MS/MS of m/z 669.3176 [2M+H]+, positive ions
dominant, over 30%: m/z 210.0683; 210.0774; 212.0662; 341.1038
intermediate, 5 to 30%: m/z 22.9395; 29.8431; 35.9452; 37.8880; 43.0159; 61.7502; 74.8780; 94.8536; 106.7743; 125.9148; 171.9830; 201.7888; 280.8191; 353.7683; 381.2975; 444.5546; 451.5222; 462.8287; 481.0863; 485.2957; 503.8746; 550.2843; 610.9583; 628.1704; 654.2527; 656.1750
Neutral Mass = 334.1560
Formula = C17H23ClN4O
Name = 2-(3-chlorophenyl)-4-{[1-(2-methylpropyl)-1H-1,2,4-triazol-5-yl]methyl}morpholine
Smiles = CC(C)Cn1ncnc1CN1CCOC(c2cccc(Cl)c2)C1
Instrument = Bruker timsTOF Pro 2
Collision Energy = 60 eV
Ccs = 241.0
